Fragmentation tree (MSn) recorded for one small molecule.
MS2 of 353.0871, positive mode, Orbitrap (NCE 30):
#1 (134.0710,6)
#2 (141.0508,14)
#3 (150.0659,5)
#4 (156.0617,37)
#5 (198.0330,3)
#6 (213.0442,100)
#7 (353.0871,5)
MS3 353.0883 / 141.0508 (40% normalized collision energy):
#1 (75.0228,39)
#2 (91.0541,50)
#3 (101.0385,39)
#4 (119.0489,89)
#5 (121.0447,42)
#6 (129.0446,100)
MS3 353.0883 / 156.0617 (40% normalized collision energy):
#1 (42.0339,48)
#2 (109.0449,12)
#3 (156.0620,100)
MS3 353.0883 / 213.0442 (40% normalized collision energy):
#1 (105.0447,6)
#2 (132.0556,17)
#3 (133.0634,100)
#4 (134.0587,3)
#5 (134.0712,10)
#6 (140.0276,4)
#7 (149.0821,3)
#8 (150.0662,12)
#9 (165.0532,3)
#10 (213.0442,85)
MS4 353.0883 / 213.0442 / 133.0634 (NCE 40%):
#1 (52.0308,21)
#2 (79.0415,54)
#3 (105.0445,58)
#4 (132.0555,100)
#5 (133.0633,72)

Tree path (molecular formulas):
C15H15F2N4O2S+, minus C7H8N4O2S gives C8H7F2+
C15H15F2N4O2S+, minus C7H7N3O2S gives C8H8F2N+
C15H15F2N4O2S+, minus C8H6F2 gives C7H9N4O2S+, minus H2NO2S gives C7H7N3+
How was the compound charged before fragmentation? [M+H]+. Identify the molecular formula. C15H14F2N4O2S. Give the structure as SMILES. CC(NS(=O)(=O)c1cnc2c(cnn2C)c1)c1c(F)cccc1F.
